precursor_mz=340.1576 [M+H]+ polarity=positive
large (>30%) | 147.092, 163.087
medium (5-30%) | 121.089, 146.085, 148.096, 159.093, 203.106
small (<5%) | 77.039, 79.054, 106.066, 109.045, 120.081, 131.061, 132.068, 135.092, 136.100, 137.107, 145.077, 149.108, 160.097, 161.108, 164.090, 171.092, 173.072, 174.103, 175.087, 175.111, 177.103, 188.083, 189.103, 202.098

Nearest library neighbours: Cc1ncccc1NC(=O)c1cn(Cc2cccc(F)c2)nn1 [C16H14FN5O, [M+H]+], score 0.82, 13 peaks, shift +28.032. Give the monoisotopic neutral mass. 339.1495. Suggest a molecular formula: C18H18FN5O. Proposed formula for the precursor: C18H19FN5O+. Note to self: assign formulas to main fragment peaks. 188.083 C10H10N3O+, 163.087 C9H11N2O+, 109.045 C7H6F+. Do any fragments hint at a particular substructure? 109.045 = fluorobenzyl. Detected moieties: amide; benzene ring; pyridine; aryl fluoride. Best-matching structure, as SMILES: Cc1cc(C)c(NC(=O)c2cn(Cc3cccc(F)c3)nn2)c(C)n1. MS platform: Bruker timsTOF Pro 2. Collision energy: 40 eV. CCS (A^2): 189.6.
